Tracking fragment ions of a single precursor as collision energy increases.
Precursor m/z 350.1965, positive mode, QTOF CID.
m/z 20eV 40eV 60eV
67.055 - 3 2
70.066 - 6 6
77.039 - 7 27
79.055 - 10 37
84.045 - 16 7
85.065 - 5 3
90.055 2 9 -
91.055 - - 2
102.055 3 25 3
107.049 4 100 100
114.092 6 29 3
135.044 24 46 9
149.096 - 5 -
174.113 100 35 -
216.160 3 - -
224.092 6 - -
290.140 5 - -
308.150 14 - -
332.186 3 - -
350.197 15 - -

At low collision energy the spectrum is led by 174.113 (C8H16NO3+); at high energy, 107.049 (C7H7O+) takes over.
1. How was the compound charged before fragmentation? [M+H]+
2. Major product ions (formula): 308.150 C16H22NO5+, 174.113 C8H16NO3+, 135.044 C8H7O2+, 114.092 C6H12NO+, 107.049 C7H7O+, 102.055 C4H8NO2+, 84.045 C4H6NO+, 79.055 C6H7+
3. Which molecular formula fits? C19H27NO5
4. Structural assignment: CC(C)Oc1ccccc1CC(=O)N(CCC(=O)O)C1CCOCC1
